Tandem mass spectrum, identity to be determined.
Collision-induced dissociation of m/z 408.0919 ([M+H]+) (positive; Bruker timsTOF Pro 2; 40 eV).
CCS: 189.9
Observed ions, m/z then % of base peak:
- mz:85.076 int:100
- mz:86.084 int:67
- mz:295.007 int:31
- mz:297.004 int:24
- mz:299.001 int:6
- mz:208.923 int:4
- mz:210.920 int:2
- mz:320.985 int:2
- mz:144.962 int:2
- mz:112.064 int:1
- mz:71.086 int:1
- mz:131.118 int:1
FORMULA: C16H23Cl2N3O3S
SMILES: CCC(CC)NC(=O)N1CCN(S(=O)(=O)c2cc(Cl)ccc2Cl)CC1
